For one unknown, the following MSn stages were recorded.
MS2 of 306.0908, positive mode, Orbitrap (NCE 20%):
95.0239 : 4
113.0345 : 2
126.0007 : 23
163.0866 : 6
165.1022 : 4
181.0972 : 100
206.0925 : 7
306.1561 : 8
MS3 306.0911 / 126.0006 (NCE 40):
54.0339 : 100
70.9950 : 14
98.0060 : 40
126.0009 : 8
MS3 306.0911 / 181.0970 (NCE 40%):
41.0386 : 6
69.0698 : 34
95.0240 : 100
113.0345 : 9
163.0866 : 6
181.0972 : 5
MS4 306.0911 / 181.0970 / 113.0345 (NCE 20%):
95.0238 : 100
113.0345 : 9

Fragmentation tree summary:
C14H16N3O3S+, minus C9H12N2O2 gives C5H4NOS+
adduct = [M+H]+
formula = C14H15N3O3S
smiles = O=C(O)c1csc(NC(=O)c2ccn(C3CCCC3)n2)c1
